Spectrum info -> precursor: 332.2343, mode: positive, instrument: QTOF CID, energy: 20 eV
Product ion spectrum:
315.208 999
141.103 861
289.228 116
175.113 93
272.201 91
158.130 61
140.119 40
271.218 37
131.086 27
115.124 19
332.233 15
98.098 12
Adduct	[M+H]+
Formula	C19H29N3O2
Smiles	Cc1ccc(CCCCC(=O)N2CCCCC2CNC(N)=O)cc1
